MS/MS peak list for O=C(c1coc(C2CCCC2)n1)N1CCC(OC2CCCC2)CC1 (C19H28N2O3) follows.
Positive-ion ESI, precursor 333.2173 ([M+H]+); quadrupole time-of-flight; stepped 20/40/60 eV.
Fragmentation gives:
strong (>30%): 164.0721 247.1454 333.2176
medium (5-30%): 96.0089 136.0768 182.0823 193.0983 265.1556
